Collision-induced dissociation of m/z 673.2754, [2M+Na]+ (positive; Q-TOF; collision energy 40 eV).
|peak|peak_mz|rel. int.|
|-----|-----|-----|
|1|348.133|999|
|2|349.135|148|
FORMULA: C18H19N3O3
FRAGMENTS: 348.133 C18H19N3NaO3+
